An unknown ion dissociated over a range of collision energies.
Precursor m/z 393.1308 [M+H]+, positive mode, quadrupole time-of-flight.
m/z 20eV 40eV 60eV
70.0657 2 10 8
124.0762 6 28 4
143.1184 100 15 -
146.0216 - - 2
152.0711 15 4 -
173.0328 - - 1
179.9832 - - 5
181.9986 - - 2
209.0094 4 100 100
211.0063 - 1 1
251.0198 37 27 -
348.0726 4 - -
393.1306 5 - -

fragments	251.0198 C9H7ClF3N2O+; 152.0711 C8H10NO2+; 143.1184 C7H15N2O+; 124.0762 C7H10NO+
formula	C16H20ClF3N4O2
smiles	CN(C)C(=O)C1CCCN1C(=O)CCNc1ncc(C(F)(F)F)cc1Cl
